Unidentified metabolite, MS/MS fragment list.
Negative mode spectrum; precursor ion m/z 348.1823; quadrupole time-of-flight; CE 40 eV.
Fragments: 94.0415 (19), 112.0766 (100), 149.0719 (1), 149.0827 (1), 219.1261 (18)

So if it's [M-H]-, the molecule itself is 348.1823 + 1.0073 = 349.1896 Da.
30 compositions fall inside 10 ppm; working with C20H23N5O (-2.0 ppm; RDBE 12).
MS2 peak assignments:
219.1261 C11H15N4O-, loss of C9H7N
112.0766 C6H10NO-, loss of C14H12N4
94.0415 C4H4N3-, loss of C16H18N2O
Proposed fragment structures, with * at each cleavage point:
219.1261 *CC(=O)NC1CCN(c2ncccn2)CC1
94.0415 *N(*)c1ncccn1
Output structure O=C(CCc1c[nH]c2ccccc12)NC1CCN(c2ncccn2)CC1, formula C20H23N5O.
